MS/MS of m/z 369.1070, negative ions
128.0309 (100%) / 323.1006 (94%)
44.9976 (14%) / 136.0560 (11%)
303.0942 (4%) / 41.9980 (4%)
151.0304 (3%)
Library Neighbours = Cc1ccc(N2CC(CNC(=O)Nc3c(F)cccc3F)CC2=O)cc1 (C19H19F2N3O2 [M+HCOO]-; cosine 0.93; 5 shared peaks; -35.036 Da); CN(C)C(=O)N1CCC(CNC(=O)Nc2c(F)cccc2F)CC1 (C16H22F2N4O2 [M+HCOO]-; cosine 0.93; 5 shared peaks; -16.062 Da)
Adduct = [M+HCOO]-
Formula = C16H15F3N2O2
Precursor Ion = C17H16F3N2O4-
Smiles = c1c(F)cccc1C(CNC(=O)Nc1c(F)cccc1F)OC
Instrument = Orbitrap ID-X
Collision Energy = merged NCE 15/20/60
